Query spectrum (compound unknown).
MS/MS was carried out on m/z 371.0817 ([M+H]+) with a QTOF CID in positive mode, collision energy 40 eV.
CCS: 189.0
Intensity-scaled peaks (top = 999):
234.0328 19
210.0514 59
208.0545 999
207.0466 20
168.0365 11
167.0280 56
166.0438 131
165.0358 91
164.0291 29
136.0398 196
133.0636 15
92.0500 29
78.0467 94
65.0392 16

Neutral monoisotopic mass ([M+H]+): 371.0817 - 1.0073 = 370.0744 Da
164 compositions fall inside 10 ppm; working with C17H14N4O4S (+2.3 ppm; RDBE 13).
Given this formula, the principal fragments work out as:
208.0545 C9H10N3OS+, loss of C8H5NO3
166.0438 C7H8N3S+, loss of C10H7NO4
136.0398 C7H6NO2+, loss of C10H9N3O2S
78.0467 C6H6+, loss of C11H9N4O4S
Likely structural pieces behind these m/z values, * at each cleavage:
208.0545 *Nc1nc2ccc(NC(C)=O)cc2s1
166.0438 *Nc1ccc2nc(N*)sc2c1
136.0398 *Cc1ccccc1[N+](=O)[O-]
78.0467 *c1ccccc1*
Note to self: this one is CC(=O)Nc1ccc2nc(NC(=O)Cc3ccccc3[N+](=O)[O-])sc2c1, C17H14N4O4S.
